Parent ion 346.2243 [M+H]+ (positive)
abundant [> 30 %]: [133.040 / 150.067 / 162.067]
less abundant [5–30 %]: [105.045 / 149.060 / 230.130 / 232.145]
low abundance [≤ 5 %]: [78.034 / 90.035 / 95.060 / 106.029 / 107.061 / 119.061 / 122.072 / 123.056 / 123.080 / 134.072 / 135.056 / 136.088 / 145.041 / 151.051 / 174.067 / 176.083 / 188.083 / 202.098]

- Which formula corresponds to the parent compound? C18H27N5O2
- Report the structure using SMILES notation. CC(=O)NC1CN(C(=O)Nc2cnc(N3CCCCC3C)c(C)c2)C1
- Instrument: Bruker timsTOF Pro 2
- Collision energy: 60 eV
- CCS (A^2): 193.9
